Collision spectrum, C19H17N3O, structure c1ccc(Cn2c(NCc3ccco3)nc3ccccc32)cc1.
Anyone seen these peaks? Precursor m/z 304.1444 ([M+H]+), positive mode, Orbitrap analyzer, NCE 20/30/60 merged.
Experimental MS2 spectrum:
mz,intensity,formula
53.038,181,C4H5+
81.033,999,C5H5O+
91.054,365,C7H7+
171.080,28,
213.090,31,C12H11N3O+
222.103,38,C14H12N3+
223.110,37,
236.119,45,C15H14N3+
304.145,417,C19H18N3O+
